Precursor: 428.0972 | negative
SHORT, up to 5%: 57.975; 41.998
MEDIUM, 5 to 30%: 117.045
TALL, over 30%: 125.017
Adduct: [M-H]-
Formula: C18H19N7O2S2
Precursor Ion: C18H18N7O2S2-
Smiles: n1nc(CSc2ccc(C)nn2)n(-c2ccccc2)c1SCC(=O)NC(=O)NC
Instrument: Orbitrap ID-X
Collision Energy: 60% (normalized)
